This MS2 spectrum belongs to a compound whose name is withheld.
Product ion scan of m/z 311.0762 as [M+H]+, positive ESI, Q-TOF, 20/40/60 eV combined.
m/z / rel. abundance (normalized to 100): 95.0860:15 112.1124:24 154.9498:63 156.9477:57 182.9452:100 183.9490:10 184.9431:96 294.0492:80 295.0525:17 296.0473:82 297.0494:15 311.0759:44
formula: C14H19BrN2O
smiles: C1CCN(C(=O)c2ccccc2Br)C(CN)C1C
name: 1-[1-(2-bromobenzoyl)-3-methylpiperidin-2-yl]methanamine
